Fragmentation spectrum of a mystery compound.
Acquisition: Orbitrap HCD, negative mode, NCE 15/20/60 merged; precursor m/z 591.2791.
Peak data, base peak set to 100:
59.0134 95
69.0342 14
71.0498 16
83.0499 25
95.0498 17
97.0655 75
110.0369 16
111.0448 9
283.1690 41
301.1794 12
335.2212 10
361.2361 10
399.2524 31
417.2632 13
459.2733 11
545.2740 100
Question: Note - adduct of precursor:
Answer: [M+HCOO]-
Question: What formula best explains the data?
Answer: C30H42O9
Question: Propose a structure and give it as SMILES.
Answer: CC(=O)OC1CC(OC(C)=O)C2(C)C(CC(O)C3(C)C2CCC2(C)C(C4=CC(=O)OC4O)CC4OC423)C1(C)C
